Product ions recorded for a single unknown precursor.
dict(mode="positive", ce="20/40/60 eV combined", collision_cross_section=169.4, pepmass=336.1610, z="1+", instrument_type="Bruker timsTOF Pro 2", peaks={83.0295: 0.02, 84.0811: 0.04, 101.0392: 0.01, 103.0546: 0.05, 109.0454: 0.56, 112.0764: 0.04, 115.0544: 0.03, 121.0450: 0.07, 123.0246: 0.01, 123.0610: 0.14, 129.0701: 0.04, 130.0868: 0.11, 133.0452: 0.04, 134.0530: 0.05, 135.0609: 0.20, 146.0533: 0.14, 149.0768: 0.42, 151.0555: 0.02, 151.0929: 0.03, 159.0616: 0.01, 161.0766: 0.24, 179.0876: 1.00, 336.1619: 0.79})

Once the [M+H]+ adduct is accounted for, M = 336.1610 - 1.0073 = 335.1537 Da.
41 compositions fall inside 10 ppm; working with C18H22FNO4 (+1.3 ppm; RDBE 8).
Reading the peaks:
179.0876 C11H12FO+, loss of C7H11NO3
161.0766 C11H10F+, loss of C7H13NO4
149.0768 C10H10F+, loss of C8H13NO4
146.0533 C10H7F+, loss of C8H16NO4
135.0609 C9H8F+, loss of C9H15NO4
130.0868 C6H12NO2+, loss of C12H11FO2
123.0610 C8H8F+, loss of C10H15NO4
121.0450 C8H6F+, loss of C10H17NO4
109.0454 C7H6F+, loss of C11H17NO4; fluorobenzyl
Each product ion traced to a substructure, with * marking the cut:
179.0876 *C1(c2cccc(F)c2)CCOCC1
130.0868 *N1CCC(C)(C(=O)O)C1
What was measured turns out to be CC1(C(=O)O)CCN(C(=O)C2(c3cccc(F)c3)CCOCC2)C1, i.e. C18H22FNO4.
